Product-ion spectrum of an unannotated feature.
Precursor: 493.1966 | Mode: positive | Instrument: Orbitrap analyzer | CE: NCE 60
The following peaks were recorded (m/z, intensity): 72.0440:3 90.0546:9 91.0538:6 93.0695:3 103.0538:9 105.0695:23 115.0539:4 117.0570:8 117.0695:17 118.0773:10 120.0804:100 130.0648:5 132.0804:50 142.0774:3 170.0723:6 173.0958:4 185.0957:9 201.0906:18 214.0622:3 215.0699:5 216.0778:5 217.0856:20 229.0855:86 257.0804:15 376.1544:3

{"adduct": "[M+H]+", "neutral_mass": "492.1897", "precursor_ion": "C27H29N2O7+", "fragments": "229.0855 C14H13O3+; 217.0856 C13H13O3+; 132.0804 C9H10N+; 120.0804 C8H10N+; 105.0695 C8H9+", "diagnostic_ions": "120.0804 = phenylalanine immonium", "formula": "C27H28N2O7", "rdbe": "15", "groups": "carboxylic acid, amide, benzene ring", "smiles": "Cc1cc(OCC(=O)NC(Cc2ccccc2)C(=O)NCCC(=O)O)c2c3c(c(=O)oc2c1)CCC3", "name": "EiM07-17368"}
